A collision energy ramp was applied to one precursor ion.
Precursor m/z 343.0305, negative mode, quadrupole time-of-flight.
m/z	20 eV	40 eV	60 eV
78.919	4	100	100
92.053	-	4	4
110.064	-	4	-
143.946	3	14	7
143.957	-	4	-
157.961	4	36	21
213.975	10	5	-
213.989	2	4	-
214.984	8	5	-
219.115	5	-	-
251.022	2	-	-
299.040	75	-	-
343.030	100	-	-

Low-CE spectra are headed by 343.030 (C13H16BrN2O4-); high-CE spectra are headed by 78.919 (Br-).
{"adduct": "[M-H]-", "fragments": "299.040 C12H16BrN2O2-, 213.975 C7H7BrN2O-, 157.961 C5H5BrN-, 143.946 C4H3BrN-, 78.919 Br-", "formula": "C13H17BrN2O4", "smiles": "Cn1cc(Br)cc1C(=O)N(CC(=O)O)C1CCOCC1"}
